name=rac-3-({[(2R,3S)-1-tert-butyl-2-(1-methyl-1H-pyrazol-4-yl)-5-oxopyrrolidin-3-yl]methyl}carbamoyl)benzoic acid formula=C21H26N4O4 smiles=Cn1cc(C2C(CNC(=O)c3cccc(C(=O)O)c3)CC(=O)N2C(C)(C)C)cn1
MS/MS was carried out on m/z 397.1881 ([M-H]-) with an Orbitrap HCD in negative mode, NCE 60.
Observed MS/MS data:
{41.998, 100} [CNO-]; {81.045, 13} [C4H5N2-]; {82.029, 7} [C4H4NO-]; {90.034, 10} [C6H4N-]; {120.045, 63} [C7H6NO-]; {121.077, 45} [C7H9N2-]; {161.059, 5} [C8H7N3O-]; {162.067, 10} [C8H8N3O-]
